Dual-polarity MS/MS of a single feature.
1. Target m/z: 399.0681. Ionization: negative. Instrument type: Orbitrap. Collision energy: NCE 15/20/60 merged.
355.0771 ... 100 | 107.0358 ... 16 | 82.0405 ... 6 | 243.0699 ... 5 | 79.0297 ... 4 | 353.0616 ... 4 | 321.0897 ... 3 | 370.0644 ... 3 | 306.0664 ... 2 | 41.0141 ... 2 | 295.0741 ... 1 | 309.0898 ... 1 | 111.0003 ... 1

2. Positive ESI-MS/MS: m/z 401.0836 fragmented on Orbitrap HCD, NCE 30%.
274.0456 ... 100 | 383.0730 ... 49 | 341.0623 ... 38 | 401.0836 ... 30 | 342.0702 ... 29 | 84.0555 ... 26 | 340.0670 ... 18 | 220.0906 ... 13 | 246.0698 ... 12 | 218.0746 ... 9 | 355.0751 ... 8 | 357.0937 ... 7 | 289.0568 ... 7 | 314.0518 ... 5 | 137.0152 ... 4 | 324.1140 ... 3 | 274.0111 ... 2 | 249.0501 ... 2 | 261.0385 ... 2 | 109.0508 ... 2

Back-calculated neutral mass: 400.0754 from 399.0681 as [M-H]-, 400.0763 from 401.0836 as [M+H]+.
Q: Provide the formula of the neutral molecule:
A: C19H17ClN4O2S
Q: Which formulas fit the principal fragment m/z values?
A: from the [M+H]+ precursor, 383.0730 C19H16ClN4OS+; 341.0623 C17H14ClN4S+; 340.0670 C18H15ClN3S+; 274.0456 C15H13ClNS+; 84.0555 C3H6N3+
Q: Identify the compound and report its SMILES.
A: Cc1sc2c(c1C)C(c1ccc(Cl)cc1)=NC(CC(=O)O)c1nnc(C)n1-2
